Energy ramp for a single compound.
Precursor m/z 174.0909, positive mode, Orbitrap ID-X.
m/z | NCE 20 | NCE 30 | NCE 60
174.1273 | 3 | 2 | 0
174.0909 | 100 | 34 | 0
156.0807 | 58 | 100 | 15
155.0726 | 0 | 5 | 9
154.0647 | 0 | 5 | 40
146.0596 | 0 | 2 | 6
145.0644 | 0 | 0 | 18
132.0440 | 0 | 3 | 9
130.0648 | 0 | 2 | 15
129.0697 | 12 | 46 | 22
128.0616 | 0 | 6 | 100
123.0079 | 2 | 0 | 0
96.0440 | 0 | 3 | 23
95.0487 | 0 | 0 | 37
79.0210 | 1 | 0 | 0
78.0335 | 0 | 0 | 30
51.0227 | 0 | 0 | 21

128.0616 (C10H8+) becomes the base peak at high energy, while 174.0909 (C11H12NO+) holds that role at low energy.
Q: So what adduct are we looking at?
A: [M+H-H2O]+
Q: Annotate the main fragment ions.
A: 156.0807 C11H10N+; 145.0644 C10H9O+; 130.0648 C9H8N+; 129.0697 C10H9+; 128.0616 C10H8+; 95.0487 C6H7O+; 51.0227 C4H3+
Q: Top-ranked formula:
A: C11H13NO2
Q: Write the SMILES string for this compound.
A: O=C(O)c1ccccc1N1CCCC1
